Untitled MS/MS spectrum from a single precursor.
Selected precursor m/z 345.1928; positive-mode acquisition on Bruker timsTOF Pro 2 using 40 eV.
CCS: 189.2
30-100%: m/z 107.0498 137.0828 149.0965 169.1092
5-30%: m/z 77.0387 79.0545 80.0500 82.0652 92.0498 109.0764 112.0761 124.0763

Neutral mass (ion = [M+H]+): 345.1928 - 1.0073 = 344.1855 Da.
Within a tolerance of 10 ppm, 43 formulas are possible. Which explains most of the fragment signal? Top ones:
C11H24N10OS 0.0 ppm, 100%
C15H25FN4O4 -1.3 ppm, 100%
C18H24N4O3 +2.0 ppm, 100%
C16H29N2O4P -2.8 ppm, 100%
C17H29ClN2O3 -3.3 ppm, 100%
Coverage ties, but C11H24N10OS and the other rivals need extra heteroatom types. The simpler C18H24N4O3 is right (+2.0 ppm; RDBE 9).
Interpretation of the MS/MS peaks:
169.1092 C7H13N4O+, loss of C11H12O2
149.0965 C10H13O+, loss of C8H12N4O2
137.0828 C6H9N4+, loss of C12H16O3
112.0761 C6H10NO+, loss of C12H15N3O2
107.0498 C7H7O+, loss of C11H18N4O2
92.0498 C6H6N+, loss of C12H19N3O3
80.0500 C5H6N+, loss of C13H19N3O3
Which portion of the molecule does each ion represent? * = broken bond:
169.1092 *N1CC(OC)C(c2c[nH]nn2)C1
149.0965 *Cc1cccc(OCCC)c1
137.0828 *C1CN(*)CC1c1c[nH]nn1
In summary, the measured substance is CCCOc1cccc(CC(=O)N2CC(OC)C(c3c[nH]nn3)C2)c1, of composition C18H24N4O3.
